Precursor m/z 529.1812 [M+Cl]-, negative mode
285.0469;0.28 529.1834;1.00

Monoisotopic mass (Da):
494.2116
Elemental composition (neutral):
C26H32F2O7
Predicted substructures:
ester; ketone; alcohol; steroid-type tetracycle
Which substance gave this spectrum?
fluocinonide
Write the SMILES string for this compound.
O=C(C)OCC(=O)C12OC(C)(C)OC1CC1C3CC(F)C4=CC(=O)C=CC4(C)C3(F)C(O)CC12C
Instrument:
Orbitrap ID-X
Collision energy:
NCE 20
